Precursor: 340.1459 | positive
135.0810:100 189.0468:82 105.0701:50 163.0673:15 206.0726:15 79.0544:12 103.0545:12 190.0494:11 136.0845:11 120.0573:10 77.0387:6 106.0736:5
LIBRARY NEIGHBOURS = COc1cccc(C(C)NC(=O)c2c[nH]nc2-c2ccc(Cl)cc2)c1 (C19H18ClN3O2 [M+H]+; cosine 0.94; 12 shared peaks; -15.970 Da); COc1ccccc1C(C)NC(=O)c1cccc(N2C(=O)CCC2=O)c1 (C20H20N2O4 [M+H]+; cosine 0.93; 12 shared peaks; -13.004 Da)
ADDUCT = [M+H]+
CANDIDATE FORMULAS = C19H18FN3O2 (+0.9 ppm), C10H21N5O8 (-1.1 ppm), C17H23FNO3P (-3.9 ppm), C14H21N5O3S (+6.2 ppm), C14H24F2NO4P (-7.3 ppm); 48 CHNOPSFCl formulas within 10 ppm
FORMULA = C19H18FN3O2
FRAGMENTS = 206.0726 C10H9FN3O+, 189.0468 C10H6FN2O+, 163.0673 C9H8FN2+, 105.0701 C8H9+, 79.0544 C6H7+
SMILES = c1(F)ccccc1-c1n[nH]cc1C(=O)NC(C)c1cccc(OC)c1
INSTRUMENT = Bruker timsTOF Pro 2
COLLISION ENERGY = 40 eV
CCS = 177.4
